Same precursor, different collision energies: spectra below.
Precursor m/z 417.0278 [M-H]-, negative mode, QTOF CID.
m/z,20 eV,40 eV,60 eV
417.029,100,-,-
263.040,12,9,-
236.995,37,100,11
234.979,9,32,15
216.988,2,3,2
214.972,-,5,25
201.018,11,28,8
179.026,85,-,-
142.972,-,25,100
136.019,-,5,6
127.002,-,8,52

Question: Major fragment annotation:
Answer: 234.979 C12H5ClFS-; 201.018 C12H6FS-; 179.026 C8H4FN2O2-; 127.002 C6H4FS-
Question: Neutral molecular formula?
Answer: C20H13ClF2N2O2S
Question: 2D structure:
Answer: NC(=O)c1cc(NC(=O)c2c(F)cccc2Sc2ccc(Cl)cc2)ccc1F
Question: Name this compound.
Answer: 5-{2-[(4-chlorophenyl)sulfanyl]-6-fluorobenzamido}-2-fluorobenzamide
